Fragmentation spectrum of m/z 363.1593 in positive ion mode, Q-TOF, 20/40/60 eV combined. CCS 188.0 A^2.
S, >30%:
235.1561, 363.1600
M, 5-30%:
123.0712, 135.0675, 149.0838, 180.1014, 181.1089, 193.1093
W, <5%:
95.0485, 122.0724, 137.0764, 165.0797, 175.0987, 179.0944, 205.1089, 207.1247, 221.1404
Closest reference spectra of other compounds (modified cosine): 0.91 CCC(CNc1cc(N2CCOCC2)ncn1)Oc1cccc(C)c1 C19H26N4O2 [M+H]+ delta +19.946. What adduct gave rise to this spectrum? [M+H]+. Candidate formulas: C14H16F2N10 (-2.0 ppm), C18H23ClN4O2 (+3.0 ppm), C16H27FN2O2S2 (+6.1 ppm), C13H21ClF2N8 (-7.1 ppm); 86 CHNOPSFCl formulas within 10 ppm. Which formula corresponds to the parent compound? C18H23ClN4O2. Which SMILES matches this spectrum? C(CC)(CNc1cc(N2CCOCC2)ncn1)Oc1ccccc1Cl.
